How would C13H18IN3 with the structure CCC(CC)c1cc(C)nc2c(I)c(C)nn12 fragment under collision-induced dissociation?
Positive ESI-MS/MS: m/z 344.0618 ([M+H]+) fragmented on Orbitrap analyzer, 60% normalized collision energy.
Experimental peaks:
93.0697	14
97.0632	13
130.0653	10
147.0917	33
148.0988	10
156.0678	11
161.1075	100
169.0766	12	C11H9N2+
170.0841	14	C11H10N2+
171.0918	33	C11H11N2+
172.0870	21
173.0949	25
174.1029	30
185.1075	42	C12H13N2+
188.1184	82	C11H14N3+
199.1229	13	C13H15N2+
200.1310	66	C13H16N2+
202.1342	45	C12H16N3+
300.0002	70	C10H11IN3+
